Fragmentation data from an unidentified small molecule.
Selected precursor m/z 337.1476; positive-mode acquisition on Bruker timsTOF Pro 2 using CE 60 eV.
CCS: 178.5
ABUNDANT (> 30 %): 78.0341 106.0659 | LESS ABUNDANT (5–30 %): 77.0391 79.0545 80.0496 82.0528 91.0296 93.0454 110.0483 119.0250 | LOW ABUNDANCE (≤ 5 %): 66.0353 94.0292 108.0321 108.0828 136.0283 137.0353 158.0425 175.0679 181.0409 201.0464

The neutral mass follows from [M+H]+ as 337.1476 - 1.0073 = 336.1403 Da.
Formula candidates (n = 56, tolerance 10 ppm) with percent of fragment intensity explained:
C17H22FN2O2P +0.1 ppm, 99%
C9H18F2N10S -0.4 ppm, 98%
C11H16N10O3 -1.1 ppm, 99%
C16H18F2N4O2 +1.6 ppm, 100%
C13H19F3N4O3 -1.8 ppm, 98%
Going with C16H18F2N4O2 here - most fragments fit it, +1.6 ppm off, RDBE 9.
The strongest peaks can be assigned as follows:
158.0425 C7H6F2NO+, loss of C9H13N3O
94.0292 C5H4NO+, loss of C11H15F2N3O
91.0296 C5H3N2+, loss of C11H16F2N2O2
82.0528 C4H6N2+, loss of C12H13F2N2O2
80.0496 C5H6N+, loss of C11H13F2N3O2
78.0341 C5H4N+, loss of C11H15F2N3O2
77.0391 C6H5+, loss of C10H14F2N4O2
Possible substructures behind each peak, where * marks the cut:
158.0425 *c1cccc(OCC(F)F)n1
94.0292 *Oc1cccc(*)n1
91.0296 *Nc1cccc(*)n1
80.0496 *c1cccnc1
This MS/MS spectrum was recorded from c1ccncc1C(C)N(C)C(=O)Nc1cccc(OCC(F)F)n1, which has the formula C16H18F2N4O2.
